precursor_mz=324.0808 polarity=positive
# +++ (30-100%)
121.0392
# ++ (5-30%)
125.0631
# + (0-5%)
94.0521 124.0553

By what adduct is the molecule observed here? [M+H]+. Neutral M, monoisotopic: 323.0740. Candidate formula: C14H14FN3O3S. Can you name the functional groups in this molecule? amide, aniline nitrogen, sulfonamide, benzene ring, pyridine, aryl fluoride. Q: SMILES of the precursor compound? n1cccc(NC(=O)CN(c2cccc(F)c2)S(C)(=O)=O)c1. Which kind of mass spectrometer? Orbitrap ID-X. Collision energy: NCE 60%.
